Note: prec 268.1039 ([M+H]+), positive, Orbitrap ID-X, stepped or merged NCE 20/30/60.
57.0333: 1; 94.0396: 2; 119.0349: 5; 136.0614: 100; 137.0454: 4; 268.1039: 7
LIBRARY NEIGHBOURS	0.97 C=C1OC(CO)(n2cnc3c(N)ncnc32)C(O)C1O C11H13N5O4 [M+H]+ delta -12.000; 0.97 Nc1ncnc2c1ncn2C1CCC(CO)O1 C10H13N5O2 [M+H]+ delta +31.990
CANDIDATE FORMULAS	C8H15F2N5OS (+0.3 ppm), C10H13N5O4 (-0.5 ppm), C12H20Cl2FN (+3.5 ppm), C9H17NO8 (+4.5 ppm), C7H14FN5O5 (-4.8 ppm); 9 CHNOPSFCl formulas within 5 ppm
FORMULA	C10H13N5O4
PRECURSOR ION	C10H14N5O4+
NEUTRAL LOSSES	C5H8O4 (an anhydropentose) to 136.0614
RDBE	7
CLASS	Purine nucleosides
GROUPS	alcohol; imidazole; pyrimidine
SMILES	Nc1ncnc2c1ncn2C1OC(CO)C(O)C1O
REPORTED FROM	Crocus sativus, Ophiocordyceps sinensis, Panax ginseng, Isatis tinctoria, among others
